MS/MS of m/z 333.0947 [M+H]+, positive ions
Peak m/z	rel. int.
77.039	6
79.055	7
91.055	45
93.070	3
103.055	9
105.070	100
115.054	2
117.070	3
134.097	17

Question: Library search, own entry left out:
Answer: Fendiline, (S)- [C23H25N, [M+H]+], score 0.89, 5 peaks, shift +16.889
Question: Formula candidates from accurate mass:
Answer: C13H17F5O2S (+1.5 ppm), C15H22Cl2N2S (-2.0 ppm), C13H20N2O4S2 (+2.9 ppm), C10H19ClF2N4O2S (-3.3 ppm), C12H19F3O5S (-9.4 ppm); 86 CHNOPSFCl formulas within 10 ppm
Question: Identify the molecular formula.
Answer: C13H20N2O4S2
Question: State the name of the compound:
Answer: N-(1-methanesulfonylpiperidin-4-yl)-1-phenylmethanesulfonamide
Question: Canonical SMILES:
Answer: CS(=O)(=O)N1CCC(NS(=O)(=O)Cc2ccccc2)CC1
Question: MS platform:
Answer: Bruker timsTOF Pro 2
Question: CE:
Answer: 60 eV
